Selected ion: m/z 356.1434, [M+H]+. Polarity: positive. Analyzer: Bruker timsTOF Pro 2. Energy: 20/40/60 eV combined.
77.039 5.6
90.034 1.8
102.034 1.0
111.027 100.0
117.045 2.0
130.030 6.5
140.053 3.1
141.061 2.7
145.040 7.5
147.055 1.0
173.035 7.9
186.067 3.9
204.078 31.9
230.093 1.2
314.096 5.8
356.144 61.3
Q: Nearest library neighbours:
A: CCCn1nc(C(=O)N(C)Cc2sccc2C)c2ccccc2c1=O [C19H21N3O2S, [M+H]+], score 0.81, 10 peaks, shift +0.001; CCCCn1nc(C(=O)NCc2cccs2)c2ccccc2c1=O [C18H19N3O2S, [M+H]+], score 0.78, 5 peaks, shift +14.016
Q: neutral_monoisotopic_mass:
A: 355.1354
Q: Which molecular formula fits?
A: C19H21N3O2S
Q: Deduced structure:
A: CC(c1cccs1)N(C)C(=O)c1nn(C(C)C)c(=O)c2ccccc12
